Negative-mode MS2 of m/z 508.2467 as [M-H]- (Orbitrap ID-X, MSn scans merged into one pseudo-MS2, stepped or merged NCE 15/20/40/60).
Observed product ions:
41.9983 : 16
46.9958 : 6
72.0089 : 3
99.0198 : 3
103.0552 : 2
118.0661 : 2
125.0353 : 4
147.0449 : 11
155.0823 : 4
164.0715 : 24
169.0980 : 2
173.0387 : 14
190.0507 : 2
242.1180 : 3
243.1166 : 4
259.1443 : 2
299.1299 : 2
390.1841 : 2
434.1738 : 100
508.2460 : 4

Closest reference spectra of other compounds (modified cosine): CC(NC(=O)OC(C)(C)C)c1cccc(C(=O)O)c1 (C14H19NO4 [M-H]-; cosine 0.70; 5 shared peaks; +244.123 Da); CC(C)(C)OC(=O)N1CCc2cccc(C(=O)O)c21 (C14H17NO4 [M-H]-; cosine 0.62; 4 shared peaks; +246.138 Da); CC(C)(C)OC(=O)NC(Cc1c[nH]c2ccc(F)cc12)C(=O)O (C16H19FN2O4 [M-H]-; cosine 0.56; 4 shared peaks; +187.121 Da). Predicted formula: C25H39N3O6S. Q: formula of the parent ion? C25H38N3O6S-. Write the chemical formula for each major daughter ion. 434.1738 C21H28N3O5S-; 173.0387 C6H9N2O2S-; 164.0715 C9H10NO2-; 147.0449 C9H7O2-; 41.9983 CNO-. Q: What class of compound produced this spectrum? Organic acids and derivatives > Carboxylic acids and derivatives > Amino acids, peptides, and analogues. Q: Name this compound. Boc-Met-Leu-Phe-OH. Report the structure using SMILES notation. CSCCC(NC(=O)OC(C)(C)C)C(=O)NC(CC(C)C)C(=O)NC(Cc1ccccc1)C(=O)O.
